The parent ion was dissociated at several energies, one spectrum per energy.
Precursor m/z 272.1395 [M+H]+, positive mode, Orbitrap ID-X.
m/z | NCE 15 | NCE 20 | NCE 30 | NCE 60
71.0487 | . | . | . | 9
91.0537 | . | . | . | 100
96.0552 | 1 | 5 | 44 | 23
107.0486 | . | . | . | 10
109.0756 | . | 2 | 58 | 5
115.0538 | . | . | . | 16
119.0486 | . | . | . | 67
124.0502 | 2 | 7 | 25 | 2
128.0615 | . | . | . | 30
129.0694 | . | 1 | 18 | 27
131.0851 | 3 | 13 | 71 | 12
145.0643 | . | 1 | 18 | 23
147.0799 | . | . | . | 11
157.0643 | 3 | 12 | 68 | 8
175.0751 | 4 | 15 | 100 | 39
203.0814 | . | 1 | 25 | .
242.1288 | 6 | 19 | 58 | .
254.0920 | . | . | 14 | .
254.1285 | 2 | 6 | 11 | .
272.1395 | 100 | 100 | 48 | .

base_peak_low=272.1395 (C15H18N3O2+); base_peak_high=91.0537 (C7H7+)
1. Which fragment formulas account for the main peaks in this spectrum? 254.1285 C15H16N3O+; 242.1288 C14H16N3O+; 175.0751 C11H11O2+; 157.0643 C11H9O+; 147.0799 C10H11O+; 145.0643 C10H9O+; 131.0851 C10H11+; 129.0694 C10H9+
2. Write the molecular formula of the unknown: C15H17N3O2
3. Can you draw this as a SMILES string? Cn1cc(NC(=O)c2cccc(C3CCOC3)c2)cn1
